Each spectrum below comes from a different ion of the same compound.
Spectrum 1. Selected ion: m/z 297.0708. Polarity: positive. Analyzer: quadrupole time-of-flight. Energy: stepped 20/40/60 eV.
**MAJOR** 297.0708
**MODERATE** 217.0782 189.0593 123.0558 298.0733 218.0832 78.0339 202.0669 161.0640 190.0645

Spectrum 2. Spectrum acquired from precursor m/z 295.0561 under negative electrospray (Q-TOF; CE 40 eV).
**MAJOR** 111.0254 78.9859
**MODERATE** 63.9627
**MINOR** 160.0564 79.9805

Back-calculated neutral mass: 296.0635 from 297.0708 as [M+H]+, 296.0634 from 295.0561 as [M-H]-.
FORMULA	C13H13FN2O3S
FRAGMENTS	from the [M+H]+ precursor, 217.0782 C12H10FN2O+; 202.0669 C12H9FNO+; 123.0558 C6H7N2O+; 78.0339 C5H4N+
SMILES	c1(CNS(C)(=O)=O)ccc(Oc2cccc(F)c2)nc1
